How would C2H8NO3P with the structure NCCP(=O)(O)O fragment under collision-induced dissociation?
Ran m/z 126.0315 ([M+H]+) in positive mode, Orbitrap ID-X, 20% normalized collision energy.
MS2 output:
# weak [up to 5%]
98.0000 / 108.0207
# medium [5 to 30%]
97.0047
# strong [over 30%]
109.0047 / 126.0313
